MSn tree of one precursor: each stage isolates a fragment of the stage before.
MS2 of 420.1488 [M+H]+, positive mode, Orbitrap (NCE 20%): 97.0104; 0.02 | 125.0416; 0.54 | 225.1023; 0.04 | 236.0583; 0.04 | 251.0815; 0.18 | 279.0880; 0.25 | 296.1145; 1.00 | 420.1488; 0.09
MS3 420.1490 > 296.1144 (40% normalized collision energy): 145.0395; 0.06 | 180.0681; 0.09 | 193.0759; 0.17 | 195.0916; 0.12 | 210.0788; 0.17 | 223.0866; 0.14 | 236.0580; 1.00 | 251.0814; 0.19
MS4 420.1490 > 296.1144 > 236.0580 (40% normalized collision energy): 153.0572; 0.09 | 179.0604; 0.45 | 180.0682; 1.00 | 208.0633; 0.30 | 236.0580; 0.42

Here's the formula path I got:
C22H22N5O2S+ -(C7H8S)-> C15H14N5O2+
Formula	C22H21N5O2S
Smiles	CCC(NC(=O)c1nnn(-c2ccccc2OC)c1-c1ccccn1)c1cccs1
